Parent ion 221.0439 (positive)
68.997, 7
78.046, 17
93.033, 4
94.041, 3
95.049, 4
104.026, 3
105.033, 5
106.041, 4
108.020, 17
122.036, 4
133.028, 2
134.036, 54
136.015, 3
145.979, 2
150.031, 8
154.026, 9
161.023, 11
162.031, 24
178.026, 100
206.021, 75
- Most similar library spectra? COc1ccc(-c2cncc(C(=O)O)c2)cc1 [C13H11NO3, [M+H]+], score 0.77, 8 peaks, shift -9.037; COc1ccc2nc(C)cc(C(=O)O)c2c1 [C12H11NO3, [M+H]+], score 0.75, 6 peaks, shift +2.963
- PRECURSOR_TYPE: [M+H]+
- Best-fit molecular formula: C11H8O5
- Product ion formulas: 206.021 C10H6O5+; 178.026 C9H6O4+; 162.031 C9H6O3+; 161.023 C9H5O3+; 134.036 C8H6O2+
- Translate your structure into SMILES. COc1cccc2oc(C(=O)O)cc(=O)c12
- Which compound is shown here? 5-METHOXY-4-OXO-4H-CHROMENE-2-CARBOXYLIC ACID
- Which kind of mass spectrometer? Orbitrap ID-X
- Collision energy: NCE 60%
